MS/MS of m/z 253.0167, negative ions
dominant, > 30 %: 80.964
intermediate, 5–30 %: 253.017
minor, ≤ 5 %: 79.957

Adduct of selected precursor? [M-H]-. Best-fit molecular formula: C11H10O5S. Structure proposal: O=S(=O)(O)C1(C)CC(=O)c2ccccc2C1=O. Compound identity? Menadione bisulfite. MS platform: Orbitrap ID-X. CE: stepped or merged NCE 15/20/60.
